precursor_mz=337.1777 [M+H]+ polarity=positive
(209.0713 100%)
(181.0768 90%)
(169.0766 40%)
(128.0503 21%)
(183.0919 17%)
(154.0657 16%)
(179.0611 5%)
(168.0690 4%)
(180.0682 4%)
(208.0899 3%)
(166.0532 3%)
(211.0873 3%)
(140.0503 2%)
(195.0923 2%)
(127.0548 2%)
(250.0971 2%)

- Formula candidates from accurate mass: C18H20N6O (+1.7 ppm), C17H25ClN4O (-3.8 ppm), C15H26F2N2O2S (+6.3 ppm), C20H29ClS (+7.7 ppm), C15H30ClN2O2P (-8.7 ppm); 41 CHNOPSFCl formulas within 10 ppm
- Proposed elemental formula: C18H20N6O
- Key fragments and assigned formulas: 128.0503 C9H6N+
- Output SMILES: Cc1c(C(=O)NCC(N)C2CC2)nnn1-c1cccc2ncccc12
- MS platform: Bruker timsTOF Pro 2
- Collision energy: 40 eV
- Collision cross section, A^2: 191.7
